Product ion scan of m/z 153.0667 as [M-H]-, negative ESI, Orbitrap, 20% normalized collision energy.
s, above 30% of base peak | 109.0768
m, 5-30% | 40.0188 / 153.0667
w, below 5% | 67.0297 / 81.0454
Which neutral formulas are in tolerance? C7H10N2O2 (-1.6 ppm). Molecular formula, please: C7H10N2O2. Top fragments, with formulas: 109.0768 C6H9N2-; 81.0454 C4H5N2-. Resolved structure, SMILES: CC(C)c1cc(C(=O)O)n[nH]1.
